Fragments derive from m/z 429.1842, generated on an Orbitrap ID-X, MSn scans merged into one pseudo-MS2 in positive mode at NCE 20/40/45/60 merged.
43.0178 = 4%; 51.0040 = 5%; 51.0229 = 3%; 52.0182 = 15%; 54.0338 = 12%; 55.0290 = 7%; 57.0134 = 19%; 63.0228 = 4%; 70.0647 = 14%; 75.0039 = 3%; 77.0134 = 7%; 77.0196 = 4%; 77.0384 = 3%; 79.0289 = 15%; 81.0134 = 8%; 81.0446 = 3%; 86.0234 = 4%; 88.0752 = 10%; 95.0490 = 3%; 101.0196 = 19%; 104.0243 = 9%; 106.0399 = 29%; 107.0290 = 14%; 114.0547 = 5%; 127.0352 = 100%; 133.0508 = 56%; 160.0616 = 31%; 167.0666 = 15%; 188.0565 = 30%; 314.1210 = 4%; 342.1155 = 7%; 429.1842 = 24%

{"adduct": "[M+H]+", "candidate_formulas": "C21H30F2N2OS2 (+0.4 ppm), C21H22F2N6O2 (-0.7 ppm), C26H24F4O (+1.4 ppm), C20H26F2N2O6 (+2.4 ppm); 88 CHNOPSFCl formulas within 5 ppm", "formula": "C21H22F2N6O2", "class": "Phenylpyrrolidines", "smiles": "O=C(Nc1cnn2ccc(N3CCCC3c3cc(F)ccc3F)nc12)N1CCC(O)C1", "name": "Larotrectinib"}
